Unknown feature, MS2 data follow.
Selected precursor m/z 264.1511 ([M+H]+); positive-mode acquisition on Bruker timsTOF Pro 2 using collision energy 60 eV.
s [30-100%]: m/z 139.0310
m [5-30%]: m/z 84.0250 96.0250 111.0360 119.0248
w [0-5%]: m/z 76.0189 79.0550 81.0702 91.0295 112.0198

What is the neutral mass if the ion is [M+H]+? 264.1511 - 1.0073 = 263.1438 Da.
Neutral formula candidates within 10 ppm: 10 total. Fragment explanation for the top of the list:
C14H18FN3O +1.6 ppm, 100%
C11H19F2N3O2 -2.7 ppm, 97%
C17H17N3 +6.0 ppm, 68%
Candidates C14H18FN3O and C11H19F2N3O2 explain the spectrum equally; C14H18FN3O is correct (+1.6 ppm, RDBE 7).
Product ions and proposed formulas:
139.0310 C6H4FN2O+, loss of C8H15N
119.0248 C6H3N2O+, loss of C8H16FN
111.0360 C5H4FN2+, loss of C9H15NO
96.0250 C5H3FN+, loss of C9H16N2O
91.0295 C5H3N2+, loss of C9H16FNO
Explained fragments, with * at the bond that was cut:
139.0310 *C(=O)Nc1cncc(F)c1
119.0248 *C(=O)Nc1cncc(*)c1
111.0360 *Nc1cncc(F)c1
96.0250 *c1cncc(F)c1
Which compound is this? (3aR,7aS)-N-(5-fluoropyridin-3-yl)-octahydro-1H-isoindole-2-carboxamide, C14H18FN3O, SMILES O=C(Nc1cncc(F)c1)N1CC2CCCCC2C1.
